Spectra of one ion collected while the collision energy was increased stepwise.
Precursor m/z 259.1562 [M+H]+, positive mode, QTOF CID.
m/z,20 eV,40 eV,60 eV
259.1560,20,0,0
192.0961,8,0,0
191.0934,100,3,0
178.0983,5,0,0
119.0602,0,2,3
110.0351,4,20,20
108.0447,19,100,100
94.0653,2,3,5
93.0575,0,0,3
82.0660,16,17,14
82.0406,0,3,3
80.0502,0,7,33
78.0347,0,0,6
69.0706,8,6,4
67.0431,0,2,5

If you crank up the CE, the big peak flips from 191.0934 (C9H11N4O+) to 108.0447 (C6H6NO+).
1. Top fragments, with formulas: 191.0934 C9H11N4O+; 110.0351 C4H4N3O+; 108.0447 C6H6NO+; 82.0660 C5H8N+; 80.0502 C5H6N+
2. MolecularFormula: C14H18N4O
3. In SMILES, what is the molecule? CC(C1CC1)n1cc(NC(=O)c2cccn2C)cn1
